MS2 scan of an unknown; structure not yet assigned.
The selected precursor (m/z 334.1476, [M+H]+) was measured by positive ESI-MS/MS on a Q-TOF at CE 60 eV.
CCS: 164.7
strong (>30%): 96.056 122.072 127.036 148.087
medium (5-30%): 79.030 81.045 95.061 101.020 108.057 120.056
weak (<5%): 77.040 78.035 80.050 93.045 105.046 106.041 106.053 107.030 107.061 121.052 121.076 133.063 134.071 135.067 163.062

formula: C16H17F2N5O
smiles: O=C(NCc1ccc(F)c(F)c1)N1CCN(c2cccnn2)CC1
